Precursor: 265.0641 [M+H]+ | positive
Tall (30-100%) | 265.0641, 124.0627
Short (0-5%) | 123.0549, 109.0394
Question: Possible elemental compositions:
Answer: C12H12N2O3S (-0.2 ppm), C13H5FN6 (+3.2 ppm), C9H13FN2O4S (-4.5 ppm); 21 CHNOPSFCl formulas within 5 ppm
Question: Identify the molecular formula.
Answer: C12H12N2O3S
Question: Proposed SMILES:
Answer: c1nc(OC)ccc1NS(=O)(=O)c1ccccc1
Question: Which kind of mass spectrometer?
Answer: Orbitrap ID-X
Question: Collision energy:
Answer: 20% (normalized)
